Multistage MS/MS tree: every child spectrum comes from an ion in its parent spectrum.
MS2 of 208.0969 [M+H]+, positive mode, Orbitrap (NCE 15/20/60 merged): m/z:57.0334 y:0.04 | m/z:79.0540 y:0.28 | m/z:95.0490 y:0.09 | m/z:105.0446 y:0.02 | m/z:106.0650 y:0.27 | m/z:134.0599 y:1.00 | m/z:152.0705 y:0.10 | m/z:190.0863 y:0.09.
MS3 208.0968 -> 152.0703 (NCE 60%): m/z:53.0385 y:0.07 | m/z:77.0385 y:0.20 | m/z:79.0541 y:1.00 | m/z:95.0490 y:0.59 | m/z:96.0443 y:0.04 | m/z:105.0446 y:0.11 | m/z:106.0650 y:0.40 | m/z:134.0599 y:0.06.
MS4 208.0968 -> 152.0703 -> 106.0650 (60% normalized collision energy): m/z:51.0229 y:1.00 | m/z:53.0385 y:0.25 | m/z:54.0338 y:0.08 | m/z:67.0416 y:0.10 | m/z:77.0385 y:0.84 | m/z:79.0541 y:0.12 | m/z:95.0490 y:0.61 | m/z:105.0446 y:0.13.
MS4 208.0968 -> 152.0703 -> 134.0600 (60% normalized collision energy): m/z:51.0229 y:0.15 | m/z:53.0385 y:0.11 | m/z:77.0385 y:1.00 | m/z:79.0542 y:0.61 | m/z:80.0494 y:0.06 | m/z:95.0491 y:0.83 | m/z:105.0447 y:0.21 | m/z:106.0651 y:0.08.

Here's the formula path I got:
C11H14NO3+ -(C3H4O)-> C8H10NO2+ -(CH2O2)-> C7H8N+
C11H14NO3+ -(C3H4O)-> C8H10NO2+ -(H2O)-> C8H8NO+
Question: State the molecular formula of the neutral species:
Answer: C11H13NO3
Question: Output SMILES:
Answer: CCC(=O)Nc1c(C)cccc1C(=O)O
